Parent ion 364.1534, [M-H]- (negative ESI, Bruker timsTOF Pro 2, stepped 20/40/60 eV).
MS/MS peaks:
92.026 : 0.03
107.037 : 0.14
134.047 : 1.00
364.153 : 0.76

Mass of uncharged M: 365.1600
Which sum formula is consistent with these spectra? C18H19N7O2
Can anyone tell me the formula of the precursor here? C18H18N7O2-
Present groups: amide, benzene ring, imidazole, pyrimidine
Tentative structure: CC(=O)N1CCc2c(NC(=O)C(C)n3cnc4c(N)ncnc43)cccc21
Exam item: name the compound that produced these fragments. N-(1-acetyl-2,3-dihydro-1H-indol-4-yl)-2-(6-amino-9H-purin-9-yl)propanamide
